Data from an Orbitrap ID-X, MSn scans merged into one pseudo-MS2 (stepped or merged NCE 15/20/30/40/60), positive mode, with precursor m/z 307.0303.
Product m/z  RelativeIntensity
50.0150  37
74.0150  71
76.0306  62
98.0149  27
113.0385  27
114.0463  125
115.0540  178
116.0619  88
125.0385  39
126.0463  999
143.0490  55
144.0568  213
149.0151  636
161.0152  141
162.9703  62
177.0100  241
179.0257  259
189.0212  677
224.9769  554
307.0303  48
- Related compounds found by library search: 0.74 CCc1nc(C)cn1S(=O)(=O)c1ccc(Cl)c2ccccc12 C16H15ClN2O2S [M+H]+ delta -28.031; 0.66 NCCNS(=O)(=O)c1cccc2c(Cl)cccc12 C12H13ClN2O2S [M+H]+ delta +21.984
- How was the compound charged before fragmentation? [M+H]+
- Neutral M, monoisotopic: 306.0230
- Candidate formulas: C14H11ClN2O2S (+0.2 ppm), C12H5ClF2N6 (-0.7 ppm), C11H6N4O7 (-2.0 ppm), C7H11ClN8S2 (-2.1 ppm), C12H10N4O2S2 (-4.9 ppm); 41 CHNOPSFCl formulas within 5 ppm
- Elemental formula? C14H11ClN2O2S
- Product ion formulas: 224.9769 C10H6ClO2S+, 161.0152 C10H6Cl+, 126.0463 C10H6+
- Tentative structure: Cc1ccn(S(=O)(=O)c2ccc(Cl)c3ccccc23)n1
- Which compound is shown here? 1-[(4-chloronaphthalen-1-yl)sulfonyl]-3-methyl-1H-pyrazole
